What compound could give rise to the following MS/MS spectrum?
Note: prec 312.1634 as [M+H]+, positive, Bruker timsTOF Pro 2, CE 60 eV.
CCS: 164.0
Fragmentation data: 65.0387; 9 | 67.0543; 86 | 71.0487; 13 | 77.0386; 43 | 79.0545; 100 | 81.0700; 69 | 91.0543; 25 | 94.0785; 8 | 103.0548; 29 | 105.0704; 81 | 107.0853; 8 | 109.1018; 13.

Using [M+H]+, the arithmetic 312.1634 - 1.0073 gives 311.1561 Da for M.
Accurate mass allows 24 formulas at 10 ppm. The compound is C16H25NO3S (+2.0 ppm, 5 rings plus double bonds).
Product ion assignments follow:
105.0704 C8H9+, loss of C8H17NO3S
81.0700 C6H9+, loss of C10H17NO3S
79.0545 C6H7+, loss of C10H19NO3S
77.0386 C6H5+, loss of C10H21NO3S; phenyl
67.0543 C5H7+, loss of C11H19NO3S
Cleaved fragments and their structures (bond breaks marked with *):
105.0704 *c1cc(C)ccc1C
67.0543 *CC(*)C(C)C
What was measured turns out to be Cc1ccc(C)c(S(=O)(=O)NC2CCOC(C(C)C)C2)c1, i.e. C16H25NO3S.
